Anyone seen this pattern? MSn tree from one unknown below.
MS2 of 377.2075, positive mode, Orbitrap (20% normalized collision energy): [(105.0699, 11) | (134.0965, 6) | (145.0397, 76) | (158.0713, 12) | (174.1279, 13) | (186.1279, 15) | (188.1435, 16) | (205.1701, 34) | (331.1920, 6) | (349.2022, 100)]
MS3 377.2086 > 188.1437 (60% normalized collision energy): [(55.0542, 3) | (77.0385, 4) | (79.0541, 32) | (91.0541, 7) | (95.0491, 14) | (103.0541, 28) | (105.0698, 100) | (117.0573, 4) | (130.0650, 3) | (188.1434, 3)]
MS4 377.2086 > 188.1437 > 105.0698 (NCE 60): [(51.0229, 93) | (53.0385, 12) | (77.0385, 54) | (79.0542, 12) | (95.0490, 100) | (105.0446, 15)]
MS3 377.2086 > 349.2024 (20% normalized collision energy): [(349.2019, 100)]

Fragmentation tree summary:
C21H25N6O+ -(C8H7N5O)-> C13H18N+ -(C5H9N)-> C8H9+
C21H25N6O+ -(N2)-> C21H25N4O+
- Determine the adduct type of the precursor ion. [M+H]+
- Which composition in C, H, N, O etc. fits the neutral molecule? C21H24N6O
- Which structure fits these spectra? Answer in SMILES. O=C(NCC1CCN(CCc2ccccc2)C1)c1ccc(-n2cnnn2)cc1
